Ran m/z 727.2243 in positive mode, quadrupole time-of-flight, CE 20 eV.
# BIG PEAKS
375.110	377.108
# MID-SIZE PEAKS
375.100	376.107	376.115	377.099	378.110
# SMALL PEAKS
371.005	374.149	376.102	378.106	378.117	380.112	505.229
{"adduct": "[2M+Na]+", "neutral_mass": "352.1190", "formula": "C17H21ClN2O4"}
